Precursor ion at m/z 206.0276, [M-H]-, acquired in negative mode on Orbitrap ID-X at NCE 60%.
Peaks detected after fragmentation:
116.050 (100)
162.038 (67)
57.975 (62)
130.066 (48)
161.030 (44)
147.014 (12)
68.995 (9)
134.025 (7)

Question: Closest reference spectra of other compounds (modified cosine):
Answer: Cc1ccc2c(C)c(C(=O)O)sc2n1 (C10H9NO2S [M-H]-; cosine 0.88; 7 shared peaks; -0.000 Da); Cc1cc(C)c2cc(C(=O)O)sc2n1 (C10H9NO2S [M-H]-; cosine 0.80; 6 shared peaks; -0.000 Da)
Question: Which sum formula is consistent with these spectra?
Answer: C10H9NO2S
Question: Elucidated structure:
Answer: Cc1ccnc2sc(C(=O)O)c(C)c12
